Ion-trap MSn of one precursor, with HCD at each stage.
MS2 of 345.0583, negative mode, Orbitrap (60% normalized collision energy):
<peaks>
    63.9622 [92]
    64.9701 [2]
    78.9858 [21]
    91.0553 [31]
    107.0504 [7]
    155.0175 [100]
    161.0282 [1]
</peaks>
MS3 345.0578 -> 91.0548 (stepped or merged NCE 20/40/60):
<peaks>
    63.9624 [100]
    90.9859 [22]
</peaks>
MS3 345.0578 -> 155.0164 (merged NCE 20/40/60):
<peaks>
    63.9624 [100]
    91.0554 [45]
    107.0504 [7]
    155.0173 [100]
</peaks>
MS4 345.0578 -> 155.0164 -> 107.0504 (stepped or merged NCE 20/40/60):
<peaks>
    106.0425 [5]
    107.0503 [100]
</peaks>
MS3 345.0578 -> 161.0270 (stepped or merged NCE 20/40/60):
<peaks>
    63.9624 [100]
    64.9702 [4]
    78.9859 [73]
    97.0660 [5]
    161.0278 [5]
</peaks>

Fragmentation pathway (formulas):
C13H17N2O5S2- -(C6H10N2O5S2)-> C7H7-
C13H17N2O5S2- -(C6H10N2O3S)-> C7H7O2S- -(OS)-> C7H7O-
C13H17N2O5S2- -(C7H8N2O2S)-> C6H9O3S-
Q: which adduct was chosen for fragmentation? [M-H]-. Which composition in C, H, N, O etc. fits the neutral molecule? C13H18N2O5S2. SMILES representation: Cc1ccc(S(=O)(=O)NNC(=O)CC2CCS(=O)(=O)C2)cc1.
